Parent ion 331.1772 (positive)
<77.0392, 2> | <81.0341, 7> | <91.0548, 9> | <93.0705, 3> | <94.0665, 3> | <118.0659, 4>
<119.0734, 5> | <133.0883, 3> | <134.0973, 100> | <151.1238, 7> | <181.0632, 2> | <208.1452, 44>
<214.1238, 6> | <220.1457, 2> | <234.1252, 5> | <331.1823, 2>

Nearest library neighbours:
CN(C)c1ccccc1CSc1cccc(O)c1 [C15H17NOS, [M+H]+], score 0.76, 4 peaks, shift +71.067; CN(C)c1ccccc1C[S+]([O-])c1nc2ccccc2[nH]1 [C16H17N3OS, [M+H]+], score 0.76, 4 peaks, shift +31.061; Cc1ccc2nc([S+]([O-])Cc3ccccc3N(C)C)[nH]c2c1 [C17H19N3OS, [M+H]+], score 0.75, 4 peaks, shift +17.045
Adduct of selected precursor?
[M+H]+
Which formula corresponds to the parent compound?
C17H22N4O3
Formula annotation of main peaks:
208.1452 C11H18N3O+; 151.1238 C9H15N2+; 134.0973 C9H12N+; 91.0548 C7H7+; 81.0341 C5H5O+
Detected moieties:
amide, aniline nitrogen, urea, benzene ring, furan
Output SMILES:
CN(C)c1cccc(CNC(=O)CNC(=O)NCc2ccco2)c1
Instrument:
Bruker timsTOF Pro 2
Collision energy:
stepped 20/40/60 eV
CCS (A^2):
171.2
